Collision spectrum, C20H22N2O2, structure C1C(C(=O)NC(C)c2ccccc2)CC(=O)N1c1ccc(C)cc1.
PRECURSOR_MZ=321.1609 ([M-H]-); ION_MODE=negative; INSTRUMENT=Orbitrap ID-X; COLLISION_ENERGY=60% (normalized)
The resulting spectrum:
mz,intensity,formula
41.998,38,CNO-
55.018,34,C3H3O-
97.016,49,C4H3NO2-
118.066,32,C8H8N-
174.092,100,C11H12NO-
202.086,54,C12H12NO2-
